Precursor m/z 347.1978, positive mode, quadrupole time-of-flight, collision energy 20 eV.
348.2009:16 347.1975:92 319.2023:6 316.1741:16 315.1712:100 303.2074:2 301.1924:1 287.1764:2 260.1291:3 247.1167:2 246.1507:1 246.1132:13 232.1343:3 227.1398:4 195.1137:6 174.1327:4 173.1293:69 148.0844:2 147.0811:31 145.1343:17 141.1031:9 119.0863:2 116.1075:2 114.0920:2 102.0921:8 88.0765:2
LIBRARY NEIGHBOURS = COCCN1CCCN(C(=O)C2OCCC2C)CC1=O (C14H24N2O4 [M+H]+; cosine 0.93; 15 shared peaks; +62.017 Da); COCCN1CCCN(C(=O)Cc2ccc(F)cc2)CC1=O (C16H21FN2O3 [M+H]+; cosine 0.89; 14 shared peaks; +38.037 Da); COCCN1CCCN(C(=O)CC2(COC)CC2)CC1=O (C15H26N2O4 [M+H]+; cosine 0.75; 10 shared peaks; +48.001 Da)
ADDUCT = [M+H]+
CANDIDATE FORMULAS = C20H22N6 (-0.2 ppm), C12H23F5N6 (+0.3 ppm), C11H28ClFN6O3 (+2.8 ppm), C19H26N2O4 (+3.7 ppm), C16H30ClF3O2 (+5.4 ppm); 39 CHNOPSFCl formulas within 10 ppm
FORMULA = C19H26N2O4
FRAGMENTS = 315.1712 C18H23N2O3+; 246.1132 C14H16NO3+; 173.1293 C8H17N2O2+; 147.0811 C10H11O+; 145.1343 C7H17N2O+
RDBE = 8
SMILES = COCCN1CCCN(C(=O)C2CCc3cc(C)ccc3O2)CC1=O
